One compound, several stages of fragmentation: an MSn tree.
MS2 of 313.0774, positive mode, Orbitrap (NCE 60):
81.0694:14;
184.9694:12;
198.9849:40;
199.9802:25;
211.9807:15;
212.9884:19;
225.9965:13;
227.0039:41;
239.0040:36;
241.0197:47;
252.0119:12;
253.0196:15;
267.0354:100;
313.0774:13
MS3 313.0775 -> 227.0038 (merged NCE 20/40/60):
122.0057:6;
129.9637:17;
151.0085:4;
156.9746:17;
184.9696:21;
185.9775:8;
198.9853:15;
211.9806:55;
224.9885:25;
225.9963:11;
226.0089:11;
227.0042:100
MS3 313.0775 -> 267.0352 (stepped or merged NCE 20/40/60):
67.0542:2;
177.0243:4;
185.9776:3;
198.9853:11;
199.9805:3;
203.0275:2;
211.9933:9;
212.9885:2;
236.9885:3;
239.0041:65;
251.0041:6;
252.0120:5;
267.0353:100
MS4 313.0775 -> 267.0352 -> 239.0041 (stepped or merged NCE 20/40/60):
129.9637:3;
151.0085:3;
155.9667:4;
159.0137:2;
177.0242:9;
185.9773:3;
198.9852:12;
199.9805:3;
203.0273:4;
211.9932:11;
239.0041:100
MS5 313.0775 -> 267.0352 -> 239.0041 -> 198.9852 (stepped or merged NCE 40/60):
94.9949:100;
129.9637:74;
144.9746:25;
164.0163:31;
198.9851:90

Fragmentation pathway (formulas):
C14H18ClN2O2S+ -(C5H10O)-> C9H8ClN2OS+
C14H18ClN2O2S+ -(C2H6O)-> C12H12ClN2OS+ -(C2H4)-> C10H8ClN2OS+ -(C2H2N)-> C8H6ClNOS+
Q: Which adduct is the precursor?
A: [M+H]+
Q: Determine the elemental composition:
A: C14H17ClN2O2S
Q: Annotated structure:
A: COc1ccc(Cl)c2sc(N3CCCC(CO)C3)nc12
